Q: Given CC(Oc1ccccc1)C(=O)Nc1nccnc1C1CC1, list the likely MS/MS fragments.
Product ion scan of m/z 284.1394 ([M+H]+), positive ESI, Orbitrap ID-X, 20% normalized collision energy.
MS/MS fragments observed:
120.0555   2 C6H6N3+; 121.0646   30 C8H9O+; 136.0868   28 C7H10N3+; 162.1024   45 C9H12N3+; 176.0818   9 C9H10N3O+
190.0973   100 C10H12N3O+; 191.1052   29 C10H13N3O+; 266.1286   7 C16H16N3O+; 284.1393   44 C16H18N3O2+
